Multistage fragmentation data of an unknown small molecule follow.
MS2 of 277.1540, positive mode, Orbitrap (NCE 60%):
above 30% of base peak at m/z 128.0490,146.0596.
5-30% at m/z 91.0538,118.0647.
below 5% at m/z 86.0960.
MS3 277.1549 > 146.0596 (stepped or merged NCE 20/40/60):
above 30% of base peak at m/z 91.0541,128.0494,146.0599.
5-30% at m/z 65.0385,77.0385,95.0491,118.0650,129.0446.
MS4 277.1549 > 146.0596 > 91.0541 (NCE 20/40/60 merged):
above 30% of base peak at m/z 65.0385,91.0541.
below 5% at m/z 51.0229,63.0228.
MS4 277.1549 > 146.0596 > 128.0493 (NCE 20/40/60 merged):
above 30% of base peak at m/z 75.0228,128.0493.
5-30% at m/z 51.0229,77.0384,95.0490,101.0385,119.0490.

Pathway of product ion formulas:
C15H21N2O3+ -(C6H13NO2)-> C9H8NO+ -(C2HNO)-> C7H7+
C15H21N2O3+ -(C6H13NO2)-> C9H8NO+ -(H2O)-> C9H6N+
adduct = [M+H]+
formula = C15H20N2O3
name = (Indoline-1-carbonyl)-L-leucine
smiles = CC(C)CC(NC(=O)N1CCc2ccccc21)C(=O)O
